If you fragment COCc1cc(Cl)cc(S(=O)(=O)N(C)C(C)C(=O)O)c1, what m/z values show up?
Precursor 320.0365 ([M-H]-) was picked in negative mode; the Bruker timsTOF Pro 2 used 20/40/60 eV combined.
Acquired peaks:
155.027,8 "C8H8ClO-"
184.054,3
218.989,100 "C8H8ClO3S-"
248.016,43 "C9H11ClNO3S-"
320.037,28 "C12H15ClNO5S-"
Collision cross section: 167.2
